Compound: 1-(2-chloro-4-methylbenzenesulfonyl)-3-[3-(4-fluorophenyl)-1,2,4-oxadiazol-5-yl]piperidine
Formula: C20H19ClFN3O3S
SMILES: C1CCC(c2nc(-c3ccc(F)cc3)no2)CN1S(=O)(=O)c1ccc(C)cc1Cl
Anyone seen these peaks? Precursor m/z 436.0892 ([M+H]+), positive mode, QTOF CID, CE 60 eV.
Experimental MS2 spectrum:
strong (>30%): 125.016
medium (5-30%): 89.039 141.011 153.022 188.978
weak (<5%): 82.065 99.000 122.040
Collision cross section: 194.8
